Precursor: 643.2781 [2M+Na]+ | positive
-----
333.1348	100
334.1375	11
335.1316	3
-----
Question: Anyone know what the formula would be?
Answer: C16H23ClN2O2
Question: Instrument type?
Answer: Bruker timsTOF Pro 2
Question: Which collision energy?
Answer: 20 eV
Question: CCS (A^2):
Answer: 254.5
